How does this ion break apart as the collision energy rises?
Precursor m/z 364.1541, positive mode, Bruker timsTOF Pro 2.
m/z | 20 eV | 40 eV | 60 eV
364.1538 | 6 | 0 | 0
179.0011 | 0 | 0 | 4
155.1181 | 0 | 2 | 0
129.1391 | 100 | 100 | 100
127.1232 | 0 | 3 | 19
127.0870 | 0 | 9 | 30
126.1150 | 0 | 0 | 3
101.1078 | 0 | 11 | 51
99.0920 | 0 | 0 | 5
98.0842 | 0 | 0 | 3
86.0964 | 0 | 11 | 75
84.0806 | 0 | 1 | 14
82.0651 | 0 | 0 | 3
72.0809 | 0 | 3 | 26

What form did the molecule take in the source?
[M+H]+
Product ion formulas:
129.1391 C7H17N2+, 127.1232 C7H15N2+, 127.0870 C6H11N2O+, 101.1078 C5H13N2+, 86.0964 C5H12N+, 84.0806 C5H10N+, 72.0809 C4H10N+
From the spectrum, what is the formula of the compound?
C17H22ClN5O2
Annotation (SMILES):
CCN1CCCN(C(=O)NCc2nc(-c3cccc(Cl)c3)no2)CC1
